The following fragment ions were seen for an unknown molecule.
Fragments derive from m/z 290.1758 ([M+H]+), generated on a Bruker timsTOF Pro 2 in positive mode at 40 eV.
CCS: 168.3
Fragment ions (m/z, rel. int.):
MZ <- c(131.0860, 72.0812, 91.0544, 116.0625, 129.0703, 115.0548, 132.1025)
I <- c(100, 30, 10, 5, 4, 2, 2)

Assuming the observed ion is [M+H]+, M is 290.1758 - 1.0073 = 289.1685 Da.
Within 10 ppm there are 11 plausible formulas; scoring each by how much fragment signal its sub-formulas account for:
C17H23NO3 +2.5 ppm, 100%
C15H20FN5 -6.1 ppm, 98%
C10H20FN7O2 +7.9 ppm, 31%
With C17H23NO3, the peak at m/z 132.1025 becomes C6H14NO2+; with C15H20FN5 it stays unassigned.
C17H23NO3 accounts for the largest share of fragment intensity and is selected (+2.5 ppm, RDBE 7).
Going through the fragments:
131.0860 C10H11+, loss of C7H13NO3
129.0703 C10H9+, loss of C7H15NO3
116.0625 C9H8+, loss of C8H16NO3
91.0544 C7H7+, loss of C10H17NO3; benzyl/tropylium
72.0812 C4H10N+, loss of C13H14O3; valine immonium
Which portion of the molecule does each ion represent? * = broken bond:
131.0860 *Cc1ccc2c(c1)CCC2
129.0703 *Cc1ccc2c(c1)CCC2
116.0625 *c1ccc2c(c1)CCC2
72.0812 *NC(*)C(C)C
Name: methyl 2-[2-(2,3-dihydro-1H-inden-5-yl)acetamido]-3-methylbutanoate; Formula: C17H23NO3; SMILES: COC(=O)C(NC(=O)Cc1ccc2c(c1)CCC2)C(C)C
